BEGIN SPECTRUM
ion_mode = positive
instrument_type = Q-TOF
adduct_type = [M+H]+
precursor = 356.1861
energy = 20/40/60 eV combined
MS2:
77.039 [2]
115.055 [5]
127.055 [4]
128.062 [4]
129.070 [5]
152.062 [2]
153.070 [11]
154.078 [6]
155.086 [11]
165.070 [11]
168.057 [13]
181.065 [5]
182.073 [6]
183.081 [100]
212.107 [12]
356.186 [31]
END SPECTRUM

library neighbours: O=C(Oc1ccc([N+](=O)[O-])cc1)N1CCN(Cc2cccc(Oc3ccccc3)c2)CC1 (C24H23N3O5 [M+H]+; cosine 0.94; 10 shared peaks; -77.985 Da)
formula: C21H25NO4
fragments: 212.107 C14H14NO+, 183.081 C13H11O+, 168.057 C12H8O+, 165.070 C13H9+, 155.086 C12H11+
smiles: c1cccc(Oc2cccc(CNCC(C(=O)O)C3CCOCC3)c2)c1
